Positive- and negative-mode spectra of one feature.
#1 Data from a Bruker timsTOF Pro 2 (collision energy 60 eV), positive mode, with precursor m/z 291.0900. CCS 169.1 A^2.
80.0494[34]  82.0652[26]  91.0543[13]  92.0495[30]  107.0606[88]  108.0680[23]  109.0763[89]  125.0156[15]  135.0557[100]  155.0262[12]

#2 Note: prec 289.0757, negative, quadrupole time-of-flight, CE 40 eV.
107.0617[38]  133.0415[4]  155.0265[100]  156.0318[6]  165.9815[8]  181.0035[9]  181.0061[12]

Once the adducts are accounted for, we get 290.0827 from 291.0900 as [M+H]+, 290.0830 from 289.0757 as [M-H]-.
Molecular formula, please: C15H15ClN2O2. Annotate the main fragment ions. from the [M-H]- precursor, 181.0061 C9H6ClO2-, 165.9815 C8H3ClO2-, 155.0265 C8H8ClO-, 133.0415 C7H5N2O-, 107.0617 C6H7N2-. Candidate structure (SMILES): COc1cc(Cl)cc(CC(=O)Nc2cnccc2C)c1.
